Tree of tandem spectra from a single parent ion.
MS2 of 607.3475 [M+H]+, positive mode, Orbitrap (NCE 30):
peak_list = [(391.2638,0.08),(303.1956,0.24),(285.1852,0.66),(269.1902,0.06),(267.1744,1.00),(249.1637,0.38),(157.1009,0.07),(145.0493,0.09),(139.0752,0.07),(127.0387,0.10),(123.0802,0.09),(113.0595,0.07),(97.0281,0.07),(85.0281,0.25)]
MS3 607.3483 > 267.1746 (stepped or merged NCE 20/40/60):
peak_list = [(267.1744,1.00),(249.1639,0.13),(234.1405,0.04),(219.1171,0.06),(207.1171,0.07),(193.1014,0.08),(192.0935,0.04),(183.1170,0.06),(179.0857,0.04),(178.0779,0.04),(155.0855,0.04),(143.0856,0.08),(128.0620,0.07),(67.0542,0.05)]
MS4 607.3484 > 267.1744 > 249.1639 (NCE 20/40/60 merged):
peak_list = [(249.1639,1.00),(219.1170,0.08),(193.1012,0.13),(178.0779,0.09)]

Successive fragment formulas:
C33H51O10+ -(C14H28O9)-> C19H23O+ -(H2O)-> C19H21+
Question: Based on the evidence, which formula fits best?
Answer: C33H50O10
Question: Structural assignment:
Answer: C=C(CCC1=C(C)C2C(CC3C4CC=C5CC(O)CC(O)C5(C)C4C(O)CC32C)O1)COC1OC(CO)C(O)C(O)C1O
Question: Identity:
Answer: (1beta,3beta,9xi,11alpha,14xi)-1,3,11-Trihydroxyfurosta-5,20(22),25-trien-27-yl beta-D-glucopyranoside
